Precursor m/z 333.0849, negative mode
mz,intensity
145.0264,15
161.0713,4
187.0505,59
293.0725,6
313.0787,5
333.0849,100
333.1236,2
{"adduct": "[M-H]-", "candidate_formulas": "C17H13F3N2O2 (-2.2 ppm), C13H22Cl2F2O3 (+2.3 ppm), C13H19ClN2O6 (-3.0 ppm), C10H22O10S (-3.6 ppm), C18H17F2O2P (-3.7 ppm); 46 CHNOPSFCl formulas within 5 ppm", "formula": "C17H13F3N2O2", "precursor_ion": "C17H12F3N2O2-", "fragments": "293.0725 C17H10FN2O2-; 187.0505 C10H7N2O2-; 145.0264 C7H4F3-", "smiles": "CN1C(=O)Cc2cc(NC(=O)c3ccccc3C(F)(F)F)ccc21", "instrument": "Orbitrap ID-X", "collision_energy": "20% (normalized)"}
